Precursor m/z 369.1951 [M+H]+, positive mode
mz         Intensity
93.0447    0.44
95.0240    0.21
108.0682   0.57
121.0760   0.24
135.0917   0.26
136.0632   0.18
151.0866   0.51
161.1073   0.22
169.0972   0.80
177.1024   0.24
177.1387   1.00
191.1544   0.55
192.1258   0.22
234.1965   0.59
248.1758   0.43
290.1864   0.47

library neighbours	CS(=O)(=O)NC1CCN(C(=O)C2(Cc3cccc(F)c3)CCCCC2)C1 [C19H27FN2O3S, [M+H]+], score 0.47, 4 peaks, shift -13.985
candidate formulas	C17H28N4O3S (-1.1 ppm), C17H25F5N2O (-2.4 ppm), C12H23F3N8O2 (-4.8 ppm), C17H25FN4O4 (+5.0 ppm); 26 CHNOPSFCl formulas within 5 ppm
formula	C17H28N4O3S
precursor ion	C17H29N4O3S+
rdbe	6
smiles	CN=S1(=O)CCC2(CC1)CN(C(=O)c1nc[nH]c1C(C)(C)C)CCO2
instrument	Orbitrap ID-X, MSn scans merged into one pseudo-MS2
collision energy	merged NCE 20/30/40/60
